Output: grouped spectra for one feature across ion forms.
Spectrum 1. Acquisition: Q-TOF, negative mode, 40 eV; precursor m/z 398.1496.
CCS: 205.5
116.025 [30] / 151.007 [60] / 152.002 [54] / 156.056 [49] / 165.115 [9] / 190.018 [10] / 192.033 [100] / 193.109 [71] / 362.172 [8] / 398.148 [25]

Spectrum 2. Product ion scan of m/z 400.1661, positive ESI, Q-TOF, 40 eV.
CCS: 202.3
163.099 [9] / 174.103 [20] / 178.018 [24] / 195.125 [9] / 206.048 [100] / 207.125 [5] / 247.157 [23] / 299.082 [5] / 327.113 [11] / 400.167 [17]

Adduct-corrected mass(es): 399.1569 from 398.1496 as [M-H]-, 399.1588 from 400.1661 as [M+H]+.
formula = C19H22ClN7O
fragments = from the [M-H]- precursor, 193.109 C9H13N4O-; 192.033 C9H7ClN3-; 156.056 C9H6N3-; 152.002 C6H3ClN3-; 151.007 C7H4ClN2-
smiles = Cc1nc(C(=O)N(C)C)nc(N2CCC(Nc3ncc(C#N)cc3Cl)C2)c1C
name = 4-[(3R)-3-[(3-chloro-5-cyanopyridin-2-yl)amino]pyrrolidin-1-yl]-N,N,5,6-tetramethylpyrimidine-2-carboxamide
